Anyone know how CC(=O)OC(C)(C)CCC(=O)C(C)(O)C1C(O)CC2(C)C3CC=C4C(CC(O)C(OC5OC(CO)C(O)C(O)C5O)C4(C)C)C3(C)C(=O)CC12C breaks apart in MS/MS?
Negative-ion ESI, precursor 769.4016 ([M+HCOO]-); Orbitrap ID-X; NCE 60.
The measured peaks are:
m/z:59.013, abundance:100, ion:C2H3O2- / m/z:71.014, abundance:79, ion:C3H3O2- / m/z:85.029, abundance:52, ion:C4H5O2- / m/z:101.024, abundance:49, ion:C4H5O3- / m/z:113.024, abundance:26, ion:C5H5O3- / m/z:83.014, abundance:20, ion:C4H3O2-
